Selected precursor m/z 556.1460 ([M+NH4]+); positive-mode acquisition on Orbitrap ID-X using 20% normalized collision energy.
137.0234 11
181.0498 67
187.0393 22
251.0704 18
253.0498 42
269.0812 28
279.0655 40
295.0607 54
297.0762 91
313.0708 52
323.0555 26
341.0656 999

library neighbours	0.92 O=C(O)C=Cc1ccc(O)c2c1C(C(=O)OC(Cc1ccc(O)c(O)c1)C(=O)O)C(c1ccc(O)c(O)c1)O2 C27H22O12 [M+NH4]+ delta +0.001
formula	C27H22O12
fragments	341.0656 C18H13O7+, 313.0708 C17H13O6+, 297.0762 C17H13O5+, 295.0607 C17H11O5+, 279.0655 C17H11O4+, 253.0498 C15H9O4+, 181.0498 C9H9O4+
smiles	O=C(C=Cc1ccc(O)c2c1C(C(=O)O)C(c1ccc(O)c(O)c1)O2)OC(Cc1ccc(O)c(O)c1)C(=O)O
name	Lithospermic acid
